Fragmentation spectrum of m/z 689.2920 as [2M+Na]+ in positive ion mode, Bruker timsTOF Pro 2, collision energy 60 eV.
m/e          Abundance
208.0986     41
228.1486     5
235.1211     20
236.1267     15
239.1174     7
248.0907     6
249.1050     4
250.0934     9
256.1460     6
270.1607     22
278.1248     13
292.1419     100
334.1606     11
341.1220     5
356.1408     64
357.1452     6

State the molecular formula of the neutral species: C17H23N3O2S
Fragment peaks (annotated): 292.1419 C16H19N3NaO+; 249.1050 C13H17N2OS+
Propose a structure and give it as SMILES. CC(CS(C)=O)N(C)C(=O)c1cc(N(C)C)c2ccccc2n1
